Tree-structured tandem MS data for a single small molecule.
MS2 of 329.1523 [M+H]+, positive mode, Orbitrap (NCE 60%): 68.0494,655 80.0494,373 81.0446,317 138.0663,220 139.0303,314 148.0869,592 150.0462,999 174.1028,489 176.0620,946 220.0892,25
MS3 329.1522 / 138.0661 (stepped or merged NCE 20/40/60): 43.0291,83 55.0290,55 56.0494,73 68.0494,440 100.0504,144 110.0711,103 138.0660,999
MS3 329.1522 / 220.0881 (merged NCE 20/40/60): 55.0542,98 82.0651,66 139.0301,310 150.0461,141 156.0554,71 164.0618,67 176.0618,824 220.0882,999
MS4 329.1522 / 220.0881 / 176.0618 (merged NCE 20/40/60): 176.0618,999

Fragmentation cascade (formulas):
C16H18FN6O+, minus C10H10FN3 gives C6H8N3O+
C16H18FN6O+, minus C5H7N3 gives C11H11FN3O+, minus C2H4O gives C9H7FN3+
{"formula": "C16H17FN6O", "smiles": "N#Cc1cnc(NCC2CCC(c3nc(C4CC4)n[nH]3)O2)c(F)c1"}
